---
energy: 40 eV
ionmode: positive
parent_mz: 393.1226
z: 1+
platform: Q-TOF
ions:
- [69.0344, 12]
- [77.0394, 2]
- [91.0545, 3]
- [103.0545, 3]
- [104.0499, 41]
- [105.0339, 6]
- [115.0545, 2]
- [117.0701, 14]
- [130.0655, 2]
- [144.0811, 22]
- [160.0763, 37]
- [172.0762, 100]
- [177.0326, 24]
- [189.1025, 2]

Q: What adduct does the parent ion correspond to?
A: [M+H]+
Q: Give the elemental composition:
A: C20H16F4N2O2
Q: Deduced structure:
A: O=C(Cc1ccc(F)cc1C(F)(F)F)NCCc1coc(-c2ccccc2)n1
